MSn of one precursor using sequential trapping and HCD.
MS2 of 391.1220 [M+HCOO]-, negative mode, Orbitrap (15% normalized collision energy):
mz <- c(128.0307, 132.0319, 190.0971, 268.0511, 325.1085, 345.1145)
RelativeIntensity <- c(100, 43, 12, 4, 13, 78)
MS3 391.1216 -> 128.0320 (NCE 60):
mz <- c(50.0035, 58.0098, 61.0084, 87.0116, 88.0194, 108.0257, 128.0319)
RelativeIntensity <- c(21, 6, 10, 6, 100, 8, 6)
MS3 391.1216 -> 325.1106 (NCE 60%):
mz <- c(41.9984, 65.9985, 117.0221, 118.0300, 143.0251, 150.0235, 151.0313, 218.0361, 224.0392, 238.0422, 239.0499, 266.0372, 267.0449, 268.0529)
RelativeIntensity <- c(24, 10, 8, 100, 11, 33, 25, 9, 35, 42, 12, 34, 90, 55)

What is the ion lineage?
C18H17F2N4O4- -(C12H13N3O4)-> C6H4F2N-
C18H17F2N4O4- -(CH3FO2)-> C17H14FN4O2-
Top-ranked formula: C17H16F2N4O2
Deduced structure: CN(C)Cc1noc2ccc(NC(=O)Nc3c(F)cccc3F)cc12
